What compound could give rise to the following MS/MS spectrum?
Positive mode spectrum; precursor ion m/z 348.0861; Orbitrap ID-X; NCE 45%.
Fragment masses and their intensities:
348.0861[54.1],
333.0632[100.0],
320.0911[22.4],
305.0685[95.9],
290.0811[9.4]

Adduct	[M+H]+
Formula	C20H13NO5
Np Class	Alkaloids > Tyrosine alkaloids > Isoquinoline alkaloids
Smiles	Cn1c(=O)c2c3c(ccc2c2ccc4cc5c(cc4c21)OCO5)OCO3
Name	Hydroxysanguinarine
